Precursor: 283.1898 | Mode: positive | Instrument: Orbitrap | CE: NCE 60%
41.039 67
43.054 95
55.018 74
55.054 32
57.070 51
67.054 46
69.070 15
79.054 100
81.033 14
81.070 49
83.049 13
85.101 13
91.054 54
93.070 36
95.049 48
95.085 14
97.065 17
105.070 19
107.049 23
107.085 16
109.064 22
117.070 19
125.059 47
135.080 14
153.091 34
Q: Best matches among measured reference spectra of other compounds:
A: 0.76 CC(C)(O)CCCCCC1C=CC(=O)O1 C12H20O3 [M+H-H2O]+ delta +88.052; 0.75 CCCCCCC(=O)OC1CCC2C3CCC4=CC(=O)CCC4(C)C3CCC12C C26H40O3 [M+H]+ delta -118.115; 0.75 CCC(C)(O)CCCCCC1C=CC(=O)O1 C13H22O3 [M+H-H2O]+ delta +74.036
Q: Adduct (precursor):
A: [M+H]+
Q: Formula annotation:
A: C16H26O4
Q: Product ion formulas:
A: 91.054 C7H7+, 79.054 C6H7+, 55.018 C3H3O+, 43.054 C3H7+, 41.039 C3H5+
Q: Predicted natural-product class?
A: Polyketides / Meroterpenoids
Q: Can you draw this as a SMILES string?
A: CCCCCCC(O)C1CCC2=C(O1)C(O)CCC2=O
Q: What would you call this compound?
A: Koninginin E
Q: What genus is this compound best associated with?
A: Hypocrea
